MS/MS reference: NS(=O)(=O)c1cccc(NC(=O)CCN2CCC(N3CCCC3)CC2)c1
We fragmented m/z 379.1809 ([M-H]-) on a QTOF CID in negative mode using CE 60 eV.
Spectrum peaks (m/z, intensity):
s, > 30 %: 79.981 107.038 107.061 107.065 155.005 171.025. m, 5–30 %: 66.036 106.055 108.046 108.050 108.057 120.042 171.020 211.019. w, ≤ 5 %: 118.030 197.001.
CCS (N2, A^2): 201.5
